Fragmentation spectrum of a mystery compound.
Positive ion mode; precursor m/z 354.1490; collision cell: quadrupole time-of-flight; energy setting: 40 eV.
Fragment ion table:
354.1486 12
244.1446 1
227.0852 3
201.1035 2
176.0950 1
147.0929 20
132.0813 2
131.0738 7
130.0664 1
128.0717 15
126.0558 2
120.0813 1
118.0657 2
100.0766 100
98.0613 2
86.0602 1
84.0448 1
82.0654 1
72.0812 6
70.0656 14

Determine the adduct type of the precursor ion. [M+H]+
Deduce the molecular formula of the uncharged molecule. C16H23N3O4S
Which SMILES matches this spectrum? N1(S(C)(=O)=O)CCN(C(=O)C2CN(C)CCO2)Cc2ccccc21
